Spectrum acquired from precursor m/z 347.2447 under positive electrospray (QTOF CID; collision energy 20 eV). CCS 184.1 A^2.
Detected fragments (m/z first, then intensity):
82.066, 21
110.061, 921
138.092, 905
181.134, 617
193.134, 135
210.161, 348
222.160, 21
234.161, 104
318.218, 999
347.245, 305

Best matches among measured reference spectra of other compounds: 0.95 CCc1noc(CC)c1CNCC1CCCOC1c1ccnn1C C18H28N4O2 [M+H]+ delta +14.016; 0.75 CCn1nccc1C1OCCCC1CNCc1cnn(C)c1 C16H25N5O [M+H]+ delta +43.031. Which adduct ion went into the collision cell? [M+H]+. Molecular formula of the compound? C19H30N4O2. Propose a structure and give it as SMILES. CCc1noc(CC)c1CNCC1CCCOC1c1ccnn1CC.
